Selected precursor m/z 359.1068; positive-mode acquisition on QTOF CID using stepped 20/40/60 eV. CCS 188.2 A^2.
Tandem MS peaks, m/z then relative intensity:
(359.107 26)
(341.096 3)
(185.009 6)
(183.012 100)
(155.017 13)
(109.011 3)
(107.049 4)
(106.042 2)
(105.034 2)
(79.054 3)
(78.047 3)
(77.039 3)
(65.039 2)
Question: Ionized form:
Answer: [M+H]+
Question: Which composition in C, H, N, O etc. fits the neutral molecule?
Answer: C18H18N2O4S
Question: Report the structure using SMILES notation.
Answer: c1ccc(NC(=O)c2cccc(S(C)(=O)=O)c2)cc1OCCCC#N
